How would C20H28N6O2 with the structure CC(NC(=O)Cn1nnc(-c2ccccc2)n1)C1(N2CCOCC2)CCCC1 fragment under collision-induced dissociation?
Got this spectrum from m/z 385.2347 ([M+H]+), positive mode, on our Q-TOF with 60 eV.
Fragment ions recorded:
abundant (over 30%)	88.076 95.086 104.050 131.061 182.154
less abundant (5 to 30%)	67.055 70.065 77.039 93.070 105.033 114.091 119.061 120.069 148.087 174.103
low abundance (up to 5%)	91.054 110.097 126.092 149.072 154.123
Collision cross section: 192.8
